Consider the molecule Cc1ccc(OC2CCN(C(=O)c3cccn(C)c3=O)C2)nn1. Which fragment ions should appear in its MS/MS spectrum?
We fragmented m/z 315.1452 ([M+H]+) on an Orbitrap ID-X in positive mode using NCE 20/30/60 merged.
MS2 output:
154.0497 999
205.0971 512 C11H13N2O2+
136.0392 377 C7H6NO2+
315.1451 248 C16H19N4O3+
163.0865 232 C9H11N2O+
80.0491 41 C5H6N+
135.0915 40 C8H11N2+
96.0440 38 C5H6NO+
165.0658 25 C8H9N2O2+
111.0550 24 C5H7N2O+
53.0384 22 C4H5+
